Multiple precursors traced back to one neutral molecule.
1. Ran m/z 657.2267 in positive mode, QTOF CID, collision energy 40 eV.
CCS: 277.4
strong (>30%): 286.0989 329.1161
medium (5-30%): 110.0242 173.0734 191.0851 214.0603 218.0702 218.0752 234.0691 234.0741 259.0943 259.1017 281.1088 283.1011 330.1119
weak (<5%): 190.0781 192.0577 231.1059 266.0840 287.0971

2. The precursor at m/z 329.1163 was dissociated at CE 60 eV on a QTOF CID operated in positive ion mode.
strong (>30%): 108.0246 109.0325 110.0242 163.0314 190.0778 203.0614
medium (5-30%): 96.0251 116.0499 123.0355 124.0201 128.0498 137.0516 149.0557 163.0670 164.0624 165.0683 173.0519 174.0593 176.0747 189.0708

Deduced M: 328.1097 from 657.2267 as [2M+H]+; 328.1090 from 329.1163 as [M+H]+.
Proposed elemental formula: C15H13FN6O2
Write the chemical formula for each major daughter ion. from the [2M+H]+ precursor, 329.1161 C15H14FN6O2+; 110.0242 C5H4NO2+
Proposed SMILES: C1(c2nnnn2-c2cc(NC(=O)c3cc(C)on3)ccc2F)CC1
